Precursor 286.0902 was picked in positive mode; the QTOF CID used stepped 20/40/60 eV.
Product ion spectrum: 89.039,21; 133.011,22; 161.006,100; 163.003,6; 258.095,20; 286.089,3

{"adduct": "[M+H-NH3]+", "formula": "C16H18N2O2S", "smiles": "CN(C(=O)c1csc2ccccc12)C1(C(N)=O)CCCC1"}
